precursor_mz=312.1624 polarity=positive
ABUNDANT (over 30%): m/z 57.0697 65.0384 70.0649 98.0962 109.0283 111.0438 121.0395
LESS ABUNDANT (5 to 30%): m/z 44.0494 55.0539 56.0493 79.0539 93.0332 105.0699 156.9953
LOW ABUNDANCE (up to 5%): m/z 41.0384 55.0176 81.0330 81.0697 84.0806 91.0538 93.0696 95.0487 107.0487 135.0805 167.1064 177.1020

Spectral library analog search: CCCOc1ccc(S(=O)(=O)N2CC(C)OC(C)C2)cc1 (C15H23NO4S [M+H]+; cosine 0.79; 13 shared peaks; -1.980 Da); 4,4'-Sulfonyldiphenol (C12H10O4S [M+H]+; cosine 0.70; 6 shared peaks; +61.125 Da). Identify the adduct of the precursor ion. [M+H]+. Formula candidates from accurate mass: C16H25NO3S (-1.3 ppm), C9H22FN7O2S (+3.7 ppm), C13H26FNO4S (-4.9 ppm); 12 CHNOPSFCl formulas within 5 ppm. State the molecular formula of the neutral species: C16H25NO3S. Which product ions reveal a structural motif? 57.0697 = butyl cation. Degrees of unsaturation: 5. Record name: 1-((4-butoxyphenyl)sulfonyl)azepane. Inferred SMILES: CCCCOc1ccc(S(=O)(=O)N2CCCCCC2)cc1. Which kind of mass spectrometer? Orbitrap ID-X. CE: NCE 60.
